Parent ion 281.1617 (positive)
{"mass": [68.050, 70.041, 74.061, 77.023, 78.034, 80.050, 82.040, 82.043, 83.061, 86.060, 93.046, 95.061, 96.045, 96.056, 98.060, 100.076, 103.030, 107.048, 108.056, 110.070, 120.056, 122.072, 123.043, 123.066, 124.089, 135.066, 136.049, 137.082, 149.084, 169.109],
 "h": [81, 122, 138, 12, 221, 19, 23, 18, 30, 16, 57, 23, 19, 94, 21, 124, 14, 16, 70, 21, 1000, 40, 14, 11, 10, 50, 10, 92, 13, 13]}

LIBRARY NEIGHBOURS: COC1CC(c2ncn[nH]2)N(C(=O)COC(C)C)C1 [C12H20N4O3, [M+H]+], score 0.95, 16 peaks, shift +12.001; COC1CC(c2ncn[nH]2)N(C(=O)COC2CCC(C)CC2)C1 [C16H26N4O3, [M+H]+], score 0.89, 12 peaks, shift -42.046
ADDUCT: [M+H]+
FORMULA: C13H20N4O3
FRAGMENTS: 120.056 C6H6N3+, 78.034 C5H4N+, 74.061 C3H8NO+
SMILES: COC1CC(c2ncn[nH]2)N(C(=O)COCC2CC2)C1
INSTRUMENT: Bruker timsTOF Pro 2
COLLISION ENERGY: 60 eV
CCS: 163.9
